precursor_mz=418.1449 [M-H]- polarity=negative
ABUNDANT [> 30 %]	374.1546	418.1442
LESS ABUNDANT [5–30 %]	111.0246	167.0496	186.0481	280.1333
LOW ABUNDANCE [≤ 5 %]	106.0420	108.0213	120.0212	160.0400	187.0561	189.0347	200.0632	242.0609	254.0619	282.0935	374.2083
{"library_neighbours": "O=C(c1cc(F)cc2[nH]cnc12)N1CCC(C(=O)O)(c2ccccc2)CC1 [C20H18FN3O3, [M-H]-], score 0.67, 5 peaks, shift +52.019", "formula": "C25H22FNO4", "groups": "carboxylic acid, amide, benzene ring, aryl fluoride", "smiles": "O=C(O)c1ccc(CN(CC2CC2)C(=O)c2ccc(Oc3ccccc3F)cc2)cc1", "instrument": "Orbitrap ID-X", "collision_energy": "NCE 20/30/60 merged"}
